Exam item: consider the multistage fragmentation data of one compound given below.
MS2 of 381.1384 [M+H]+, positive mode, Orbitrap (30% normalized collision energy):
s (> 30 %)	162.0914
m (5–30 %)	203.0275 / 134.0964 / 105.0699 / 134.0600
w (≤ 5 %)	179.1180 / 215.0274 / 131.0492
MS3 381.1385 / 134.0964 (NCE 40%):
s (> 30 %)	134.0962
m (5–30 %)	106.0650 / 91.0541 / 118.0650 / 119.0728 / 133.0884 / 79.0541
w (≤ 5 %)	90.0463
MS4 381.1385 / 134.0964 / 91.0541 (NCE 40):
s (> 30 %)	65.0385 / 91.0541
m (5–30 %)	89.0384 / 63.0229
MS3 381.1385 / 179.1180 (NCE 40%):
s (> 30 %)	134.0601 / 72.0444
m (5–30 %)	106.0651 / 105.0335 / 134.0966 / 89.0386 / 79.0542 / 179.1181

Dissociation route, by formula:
C20H21N4O2S+, minus C11H9N3O2S gives C9H12N+, minus C2H5N gives C7H7+
C20H21N4O2S+, minus C10H6N2OS gives C10H15N2O+
FORMULA: C20H20N4O2S
SMILES: CN(C)C(=O)c1ccc(CNC(=O)c2ncsc2Nc2ccccc2)cc1
